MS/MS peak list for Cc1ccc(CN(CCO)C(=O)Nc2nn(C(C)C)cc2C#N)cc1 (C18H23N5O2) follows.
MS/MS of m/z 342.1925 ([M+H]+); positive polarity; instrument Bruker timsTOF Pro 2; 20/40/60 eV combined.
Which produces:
m/z 105.0704(1.00);79.0544(0.08);77.0386(0.08);103.0547(0.06);255.1611(0.05);163.0982(0.03);238.1305(0.02).
